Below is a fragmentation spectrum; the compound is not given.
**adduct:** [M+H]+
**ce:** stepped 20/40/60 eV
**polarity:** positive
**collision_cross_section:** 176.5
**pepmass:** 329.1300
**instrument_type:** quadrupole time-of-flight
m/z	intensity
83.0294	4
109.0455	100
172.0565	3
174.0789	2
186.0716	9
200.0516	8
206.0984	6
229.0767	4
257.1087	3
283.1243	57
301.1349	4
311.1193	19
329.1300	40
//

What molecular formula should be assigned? C18H17FN2O3. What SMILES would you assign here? O=C(O)c1cc(C(=O)N(Cc2ccccc2F)CC2CC2)ccn1. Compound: 4-[(cyclopropylmethyl)[(2-fluorophenyl)methyl]carbamoyl]pyridine-2-carboxylic acid.
